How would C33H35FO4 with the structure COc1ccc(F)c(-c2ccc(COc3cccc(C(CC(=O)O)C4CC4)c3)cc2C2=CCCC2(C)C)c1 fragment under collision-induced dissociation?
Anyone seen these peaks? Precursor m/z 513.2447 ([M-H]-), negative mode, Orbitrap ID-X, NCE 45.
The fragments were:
| m/z | rel. int. |
|---|---|
| 145.0656 | 100 |
| 159.0812 | 28 |
| 160.0890 | 14 |
| 161.0968 | 39 |
| 187.0760 | 28 |
| 219.1019 | 25 |
| 273.1277 | 14 |
| 274.1354 | 78 |
| 293.1334 | 15 |
| 294.1414 | 36 |
| 295.1493 | 68 |
| 309.1649 | 82 |
